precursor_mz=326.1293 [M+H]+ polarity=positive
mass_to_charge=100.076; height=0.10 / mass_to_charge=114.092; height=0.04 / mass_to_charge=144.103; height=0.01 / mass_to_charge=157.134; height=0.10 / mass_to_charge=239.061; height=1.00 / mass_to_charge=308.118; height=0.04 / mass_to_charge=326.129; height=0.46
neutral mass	325.1209
candidate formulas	C12H24ClN3O3S (-2.1 ppm), C13H19N5O3S (+3.6 ppm), C10H17F2N5O5 (+6.9 ppm), C15H20ClN3O3 (+8.3 ppm), C13H22ClF2N3S (+9.0 ppm); 46 CHNOPSFCl formulas within 10 ppm
formula	C13H19N5O3S
fragments	239.061 C9H11N4O2S+; 157.134 C8H17N2O+; 100.076 C5H10NO+
smiles	CN(CC(O)CN1CCOCC1)c1nnc(-c2ccon2)s1
instrument	Bruker timsTOF Pro 2
collision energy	20 eV
